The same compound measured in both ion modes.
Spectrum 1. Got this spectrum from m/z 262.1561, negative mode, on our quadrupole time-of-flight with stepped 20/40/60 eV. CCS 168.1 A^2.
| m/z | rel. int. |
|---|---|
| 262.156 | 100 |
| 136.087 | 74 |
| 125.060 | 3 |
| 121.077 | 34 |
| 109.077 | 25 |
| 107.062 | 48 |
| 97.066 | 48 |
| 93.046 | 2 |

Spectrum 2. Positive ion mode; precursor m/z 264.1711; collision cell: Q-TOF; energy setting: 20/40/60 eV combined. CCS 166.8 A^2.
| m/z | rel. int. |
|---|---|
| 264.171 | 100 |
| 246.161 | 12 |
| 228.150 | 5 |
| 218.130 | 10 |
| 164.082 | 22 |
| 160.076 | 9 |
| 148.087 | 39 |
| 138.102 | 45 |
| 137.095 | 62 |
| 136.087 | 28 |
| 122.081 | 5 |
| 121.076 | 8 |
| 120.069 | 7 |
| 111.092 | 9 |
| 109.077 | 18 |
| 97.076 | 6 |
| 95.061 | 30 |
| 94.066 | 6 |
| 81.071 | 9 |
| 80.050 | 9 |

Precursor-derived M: 263.1634 from 262.1561 as [M-H]-, 263.1638 from 264.1711 as [M+H]+.
Formula	C14H21N3O2
Fragments	from the [M-H]- precursor, 136.087 C7H10N3-; 121.077 C7H9N2-; 109.077 C6H9N2-; 107.062 C6H7N2-; 97.066 C6H9O-
Smiles	Cc1cc(CNC(=O)C(C)(O)C2CCC2)nc(C)n1
